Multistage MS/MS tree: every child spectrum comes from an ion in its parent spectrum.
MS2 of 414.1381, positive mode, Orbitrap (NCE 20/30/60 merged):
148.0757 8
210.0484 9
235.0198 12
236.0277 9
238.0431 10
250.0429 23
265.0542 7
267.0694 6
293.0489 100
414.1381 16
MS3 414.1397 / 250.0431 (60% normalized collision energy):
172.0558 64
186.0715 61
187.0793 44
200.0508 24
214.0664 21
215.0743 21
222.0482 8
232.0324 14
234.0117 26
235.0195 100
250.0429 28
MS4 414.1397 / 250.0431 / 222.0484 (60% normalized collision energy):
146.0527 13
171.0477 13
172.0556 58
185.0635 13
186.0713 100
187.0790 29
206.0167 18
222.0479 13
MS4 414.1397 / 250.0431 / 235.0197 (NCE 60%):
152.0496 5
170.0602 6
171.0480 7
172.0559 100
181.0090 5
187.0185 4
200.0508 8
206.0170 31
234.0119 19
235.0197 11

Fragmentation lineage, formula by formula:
C22H22ClFN3O2+, minus C9H12N2O gives C13H10ClFNO+, minus CO gives C12H10ClFN+
C22H22ClFN3O2+, minus C9H12N2O gives C13H10ClFNO+, minus CH3 gives C12H7ClFNO+
Q: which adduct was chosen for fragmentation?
[M+H]+
Suggest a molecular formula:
C22H21ClFN3O2
Structure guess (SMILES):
Cc1ccc(C)c(NC(=O)N2CCc3c(c(=O)c4ccc(Cl)c(F)c4n3C)C2)c1
